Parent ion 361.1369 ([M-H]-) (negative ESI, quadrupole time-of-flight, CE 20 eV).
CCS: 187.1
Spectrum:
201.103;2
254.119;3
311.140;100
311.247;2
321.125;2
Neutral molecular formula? C19H20F2N2O3
Main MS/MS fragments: 311.140 C18H19N2O3-
What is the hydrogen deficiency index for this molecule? 10
Q: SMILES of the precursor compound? CCc1ccc(CNC(=O)CNC(=O)c2ccccc2OC(F)F)cc1
Name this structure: 2-{[2-(difluoromethoxy)phenyl]formamido}-N-[(4-ethylphenyl)methyl]acetamide
